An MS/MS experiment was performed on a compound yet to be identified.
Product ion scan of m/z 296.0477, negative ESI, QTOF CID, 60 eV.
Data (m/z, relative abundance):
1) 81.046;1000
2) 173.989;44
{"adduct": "[M-H]-", "formula": "C12H13Cl2N5", "smiles": "Cc1cc(Cl)c(NCc2nnnn2C2CC2)cc1Cl"}
